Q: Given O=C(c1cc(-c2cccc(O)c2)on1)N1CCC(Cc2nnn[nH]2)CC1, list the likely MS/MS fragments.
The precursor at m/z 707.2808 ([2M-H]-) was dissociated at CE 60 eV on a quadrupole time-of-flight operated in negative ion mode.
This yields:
138.103(4)
142.030(6)
159.033(19)
160.041(34)
166.109(31)
186.020(99)
310.119(17)
353.137(100)
Ion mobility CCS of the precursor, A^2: 238.1
